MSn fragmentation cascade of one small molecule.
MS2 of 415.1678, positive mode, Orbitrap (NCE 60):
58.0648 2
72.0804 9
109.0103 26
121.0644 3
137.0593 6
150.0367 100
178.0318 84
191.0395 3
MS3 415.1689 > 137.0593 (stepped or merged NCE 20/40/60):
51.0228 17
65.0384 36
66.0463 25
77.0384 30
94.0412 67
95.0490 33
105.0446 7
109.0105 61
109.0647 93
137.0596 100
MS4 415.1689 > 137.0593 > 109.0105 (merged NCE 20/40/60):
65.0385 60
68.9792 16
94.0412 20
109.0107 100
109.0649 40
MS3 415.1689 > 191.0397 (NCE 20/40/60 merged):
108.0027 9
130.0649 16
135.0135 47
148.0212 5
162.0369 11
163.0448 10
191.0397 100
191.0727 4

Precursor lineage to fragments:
C22H27N2O4S+ -(C12H18NO3)-> C10H9NOS+
1. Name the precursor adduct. [M+H]+
2. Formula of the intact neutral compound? C22H26N2O4S
3. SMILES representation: c1cccc2c1N(CCN(C)C)C(=O)C(OC(C)=O)C(c1ccc(OC)cc1)S2
4. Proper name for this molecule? diltiazem
